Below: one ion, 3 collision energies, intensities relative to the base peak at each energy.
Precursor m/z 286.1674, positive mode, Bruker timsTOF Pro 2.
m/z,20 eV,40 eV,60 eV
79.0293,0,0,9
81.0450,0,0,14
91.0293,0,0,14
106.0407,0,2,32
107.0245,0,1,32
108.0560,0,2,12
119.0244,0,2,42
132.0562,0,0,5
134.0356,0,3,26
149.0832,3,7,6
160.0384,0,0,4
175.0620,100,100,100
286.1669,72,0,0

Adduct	[M+H]+
Fragments	175.0620 C8H7N4O+, 91.0293 C5H3N2+, 81.0450 C4H5N2+
Formula	C15H19N5O
Smiles	Cc1nc2ccc(NC(=O)NCC3(C4CC4)CC3)cn2n1
